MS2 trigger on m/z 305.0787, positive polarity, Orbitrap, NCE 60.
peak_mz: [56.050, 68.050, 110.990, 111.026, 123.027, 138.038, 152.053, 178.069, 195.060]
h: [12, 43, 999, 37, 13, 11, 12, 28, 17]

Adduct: [M+H]+
Candidate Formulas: C12H17O7P (+0.8 ppm), C17H11F3O2 (+1.0 ppm), C14H12F4O3 (-2.7 ppm), C15H16N2OS2 (+3.3 ppm), C10H18ClFO7 (-3.6 ppm); 37 CHNOPSFCl formulas within 5 ppm
Formula: C15H16N2OS2
Fragments: 111.026 C6H7S+; 110.990 C5H3OS+; 68.050 C4H6N+
Smiles: c1cscc1C(=O)N1CC(N2CCc3sccc3C2)C1
